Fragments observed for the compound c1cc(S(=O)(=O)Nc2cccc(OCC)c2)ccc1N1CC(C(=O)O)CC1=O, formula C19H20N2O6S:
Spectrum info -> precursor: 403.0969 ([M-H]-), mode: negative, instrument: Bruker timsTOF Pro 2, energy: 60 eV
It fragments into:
91.042 4
99.009 10
107.038 6
118.030 100
134.025 18
159.069 39
181.992 11
289.028 7
Ion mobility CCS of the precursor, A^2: 188.0
